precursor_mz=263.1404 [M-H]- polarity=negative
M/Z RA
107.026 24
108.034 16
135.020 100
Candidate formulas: C14H20N2O3 (+1.1 ppm), C7H20N8OS (-1.5 ppm), C14H20F4 (-9.2 ppm); 12 CHNOPSFCl formulas within 10 ppm. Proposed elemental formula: C14H20N2O3. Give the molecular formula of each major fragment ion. 135.020 C6H3N2O2-, 108.034 C5H4N2O-, 107.026 C5H3N2O-. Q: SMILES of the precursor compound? CC(C)COc1ccc(NC(=O)C2CCOC2)cn1. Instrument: Bruker timsTOF Pro 2. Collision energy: 60 eV. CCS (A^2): 172.7.
